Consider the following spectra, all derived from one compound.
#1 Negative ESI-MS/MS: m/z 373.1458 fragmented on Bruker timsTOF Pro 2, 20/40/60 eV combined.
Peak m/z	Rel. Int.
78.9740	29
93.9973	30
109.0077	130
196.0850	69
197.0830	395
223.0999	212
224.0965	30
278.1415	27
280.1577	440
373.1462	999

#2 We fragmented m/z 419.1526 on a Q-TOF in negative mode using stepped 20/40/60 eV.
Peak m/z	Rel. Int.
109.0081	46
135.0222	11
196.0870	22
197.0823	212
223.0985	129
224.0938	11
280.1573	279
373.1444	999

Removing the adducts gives 374.1531 from 373.1458 as [M-H]-, 374.1544 from 419.1526 as [M+HCOO]-.
1. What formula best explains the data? C17H22N6O2S
2. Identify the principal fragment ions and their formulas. from the [M-H]- precursor, 280.1577 C16H18N5-; 223.0999 C13H11N4-; 197.0830 C11H9N4-; 109.0077 CH5N2O2S-; 93.9973 CH4NO2S-
3. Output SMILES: C1CN(c2nc3cc(C)nn3c3ccccc23)CCC1NS(=O)(=O)NC
